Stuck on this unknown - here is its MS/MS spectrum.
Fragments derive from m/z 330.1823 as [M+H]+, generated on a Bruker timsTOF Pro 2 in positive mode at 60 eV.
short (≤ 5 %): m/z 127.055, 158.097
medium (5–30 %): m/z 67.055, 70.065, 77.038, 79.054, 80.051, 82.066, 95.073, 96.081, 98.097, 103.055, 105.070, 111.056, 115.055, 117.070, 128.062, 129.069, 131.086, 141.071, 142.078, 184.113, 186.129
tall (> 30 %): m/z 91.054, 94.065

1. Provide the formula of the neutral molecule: C18H23N3O3
2. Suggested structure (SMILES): Cc1cc(NC(=O)CN2CCCC(CO)(c3ccccc3)C2)no1
